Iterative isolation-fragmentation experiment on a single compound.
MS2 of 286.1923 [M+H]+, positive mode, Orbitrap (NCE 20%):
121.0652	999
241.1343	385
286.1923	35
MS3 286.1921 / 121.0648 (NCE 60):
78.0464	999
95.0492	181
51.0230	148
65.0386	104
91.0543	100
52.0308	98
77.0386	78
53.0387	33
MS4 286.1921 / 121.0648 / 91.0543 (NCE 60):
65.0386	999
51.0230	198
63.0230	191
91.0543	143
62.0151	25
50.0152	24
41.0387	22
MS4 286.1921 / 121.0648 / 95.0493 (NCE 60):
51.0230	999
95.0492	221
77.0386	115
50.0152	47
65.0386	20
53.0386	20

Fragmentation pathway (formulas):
C17H24N3O+, minus C9H15N3 gives C8H9O+, minus CH2O gives C7H7+
C17H24N3O+, minus C9H15N3 gives C8H9O+, minus C2H2 gives C6H7O+
Question: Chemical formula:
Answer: C17H23N3O
Question: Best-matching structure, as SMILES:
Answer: COc1ccc(CN(CCN(C)C)c2ccccn2)cc1
Question: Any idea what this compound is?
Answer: Mepyramine
